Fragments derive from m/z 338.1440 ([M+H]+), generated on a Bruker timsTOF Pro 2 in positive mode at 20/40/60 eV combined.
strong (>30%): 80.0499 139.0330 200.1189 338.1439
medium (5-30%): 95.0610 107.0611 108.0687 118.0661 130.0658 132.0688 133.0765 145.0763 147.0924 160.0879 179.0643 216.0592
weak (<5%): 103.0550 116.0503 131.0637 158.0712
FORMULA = C18H19N5S
SMILES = C=CCn1c(SCc2ccnc(N)c2)nnc1-c1ccccc1C
